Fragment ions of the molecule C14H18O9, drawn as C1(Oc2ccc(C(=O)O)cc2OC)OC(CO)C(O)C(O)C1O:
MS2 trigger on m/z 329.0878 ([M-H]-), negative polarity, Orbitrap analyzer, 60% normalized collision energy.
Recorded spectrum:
mz	Intensity
108.0215	999
123.0451	77
152.0115	423
167.0350	27
